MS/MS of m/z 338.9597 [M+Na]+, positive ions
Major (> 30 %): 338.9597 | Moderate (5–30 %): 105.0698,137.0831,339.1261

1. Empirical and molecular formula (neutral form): C10H9IN2O2
2. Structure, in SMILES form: O=C(OCC)c1cn2cc(I)ccc2n1
3. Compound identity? ethyl 6-iodoimidazo[1,2-a]pyridine-2-carboxylate
4. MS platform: Orbitrap ID-X
5. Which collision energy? NCE 20
